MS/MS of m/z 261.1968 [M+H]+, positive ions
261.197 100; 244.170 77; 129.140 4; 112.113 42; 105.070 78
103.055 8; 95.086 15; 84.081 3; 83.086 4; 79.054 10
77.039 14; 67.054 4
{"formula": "C16H24N2O", "smiles": "Cc1cccc(CC(=O)NCC2NCCCC2C)c1", "instrument": "Bruker timsTOF Pro 2", "collision_energy": "stepped 20/40/60 eV", "ccs": "165.5"}
